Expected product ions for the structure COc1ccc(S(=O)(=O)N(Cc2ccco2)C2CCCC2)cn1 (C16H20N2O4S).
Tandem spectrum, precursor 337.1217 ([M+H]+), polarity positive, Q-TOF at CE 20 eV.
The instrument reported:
| ProductMz | Abund |
| ----- | ----- |
| 337.122 | 100.0 |
| 164.107 | 48.3 |
| 255.080 | 13.3 |
| 269.066 | 11.3 |
| 174.022 | 10.2 |
| 81.034 | 10.2 |
| 172.007 | 8.9 |
| 201.033 | 8.2 |
| 96.045 | 7.6 |
| 257.096 | 2.0 |
